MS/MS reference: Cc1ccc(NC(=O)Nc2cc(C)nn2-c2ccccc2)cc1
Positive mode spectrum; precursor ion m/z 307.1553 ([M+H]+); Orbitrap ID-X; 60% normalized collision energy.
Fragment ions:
strong (>30%): 200.0819 174.1027 133.0760 106.0651
medium (5-30%): 159.0553 157.0761 131.0604 130.0652 116.0495 93.0573 92.0494 42.0339
